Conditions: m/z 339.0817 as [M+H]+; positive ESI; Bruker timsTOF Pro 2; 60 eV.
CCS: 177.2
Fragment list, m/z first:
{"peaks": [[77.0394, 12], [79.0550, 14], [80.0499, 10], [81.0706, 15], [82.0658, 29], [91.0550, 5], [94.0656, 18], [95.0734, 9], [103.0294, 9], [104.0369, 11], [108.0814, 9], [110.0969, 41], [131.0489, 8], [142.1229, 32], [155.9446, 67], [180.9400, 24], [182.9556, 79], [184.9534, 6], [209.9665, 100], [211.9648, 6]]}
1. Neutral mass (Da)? 338.0742
2. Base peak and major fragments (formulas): 209.9665 C7H5BrN3+, 182.9556 C6H4BrN2+, 155.9446 C5H3BrN+
3. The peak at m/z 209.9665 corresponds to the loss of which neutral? C7H15NO
4. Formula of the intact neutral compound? C14H19BrN4O
5. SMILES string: COCC1(CNc2ncc(Br)cc2C#N)CCNCC1
6. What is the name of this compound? 5-bromo-2-({[4-(methoxymethyl)piperidin-4-yl]methyl}amino)pyridine-3-carbonitrile
